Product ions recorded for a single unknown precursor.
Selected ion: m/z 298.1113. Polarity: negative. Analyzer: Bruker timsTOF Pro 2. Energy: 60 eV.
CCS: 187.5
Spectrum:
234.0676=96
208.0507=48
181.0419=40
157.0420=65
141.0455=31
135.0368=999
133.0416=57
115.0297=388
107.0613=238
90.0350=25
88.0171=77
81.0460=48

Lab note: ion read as [M-H]-, so M = 298.1113 + 1.0073 = 299.1186 Da.
Formula: C15H14FN5O, +1.1 ppm, RDBE 11 (one of 28 candidates at 10 ppm).
Fragment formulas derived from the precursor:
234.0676 C14H8N3O-, loss of CH5FN2
135.0368 C7H4FN2-, loss of C8H9N3O
133.0416 C7H5N2O-, loss of C8H8FN3
115.0297 C7H3N2-, loss of C8H10FN3O
107.0613 C6H7N2-, loss of C9H6FN3O
Substructures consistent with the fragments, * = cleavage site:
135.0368 *N(*)c1ccc(C#N)cc1F
Hence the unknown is N#Cc1ccc(N2CCC(c3cc(O)nc(N)n3)C2)c(F)c1, corresponding to C15H14FN5O.
